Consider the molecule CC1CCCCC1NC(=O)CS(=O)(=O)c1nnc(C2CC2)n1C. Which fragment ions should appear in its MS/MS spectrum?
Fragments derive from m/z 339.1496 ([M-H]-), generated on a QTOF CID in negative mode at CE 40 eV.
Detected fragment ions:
# tall (30-100%)
76.971 [CHO2S-], 200.050 [C7H10N3O2S-]
# medium (5-30%)
63.963 [O2S-], 78.986 [CH3O2S-], 108.057 [C5H6N3-], 121.064 [C8H9O-], 134.072, 168.103, 233.177
# short (0-5%)
140.108 [C8H14NO-]
